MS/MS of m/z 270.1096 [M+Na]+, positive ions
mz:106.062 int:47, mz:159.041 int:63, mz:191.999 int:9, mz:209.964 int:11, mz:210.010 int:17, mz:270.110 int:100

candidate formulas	C14H17NO3 (-1.9 ppm), C9H17F4NO2 (+3.4 ppm), C7H14FN7O2 (+4.4 ppm), C7H17N7OS (-4.7 ppm); 7 CHNOPSFCl formulas within 5 ppm
formula	C14H17NO3
fragments	106.062 C5H9NNa+
name	1-(4-METHYLBENZOYL)PIPERIDINE-2-CARBOXYLIC ACID
smiles	Cc1ccc(C(=O)N2CCCCC2C(=O)O)cc1
instrument	Orbitrap ID-X
collision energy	NCE 20%
